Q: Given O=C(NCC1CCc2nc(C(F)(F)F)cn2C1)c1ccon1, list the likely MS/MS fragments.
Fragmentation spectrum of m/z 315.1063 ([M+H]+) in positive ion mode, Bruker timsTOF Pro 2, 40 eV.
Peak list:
strong (>30%): 246.085 203.080 183.073 226.079 150.040
medium (5-30%): 189.064 96.008 149.032 295.100 190.069 315.106 163.067
CCS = 161.3
